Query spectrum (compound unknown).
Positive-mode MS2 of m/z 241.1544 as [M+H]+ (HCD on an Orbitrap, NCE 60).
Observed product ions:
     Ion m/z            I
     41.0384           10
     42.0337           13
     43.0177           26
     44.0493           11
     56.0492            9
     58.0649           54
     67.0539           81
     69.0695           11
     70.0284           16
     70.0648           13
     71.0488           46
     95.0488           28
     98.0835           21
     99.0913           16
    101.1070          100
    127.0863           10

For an [M+H]+ ion, the uncharged species has mass 241.1544 - 1.0073 = 240.1471 Da.
A 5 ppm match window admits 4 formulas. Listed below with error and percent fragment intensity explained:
C10H22F2N2S -0.2 ppm, 55%
C12H20N2O3 -1.1 ppm, 100%
C7H21ClN6O +2.4 ppm, 36%
C6H21N6O2P +3.2 ppm, 71%
The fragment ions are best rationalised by C12H20N2O3 (delta -1.1 ppm, RDBE 4).
The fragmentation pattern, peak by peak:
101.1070 C5H13N2+, loss of C7H8O3
95.0488 C6H7O+, loss of C6H14N2O2
71.0488 C4H7O+, loss of C8H14N2O2
67.0539 C5H7+, loss of C7H14N2O3
58.0649 C3H8N+, loss of C9H13NO3
The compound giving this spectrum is (1R,3R)-2,2-dimethyl-3-(4-methylpiperazine-1-carbonyl)cyclopropane-1-carboxylic acid, C12H20N2O3, SMILES CN1CCN(C(=O)C2C(C(=O)O)C2(C)C)CC1.
